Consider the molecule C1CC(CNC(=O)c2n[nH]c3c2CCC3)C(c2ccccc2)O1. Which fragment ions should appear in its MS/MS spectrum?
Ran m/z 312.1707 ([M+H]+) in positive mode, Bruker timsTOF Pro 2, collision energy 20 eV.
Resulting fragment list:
135.056	65	C7H7N2O+
143.086	3	C11H11+
152.082	5	C7H10N3O+
164.082	100	C8H10N3O+
312.171	3	C18H22N3O2+
Ion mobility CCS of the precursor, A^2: 174.5
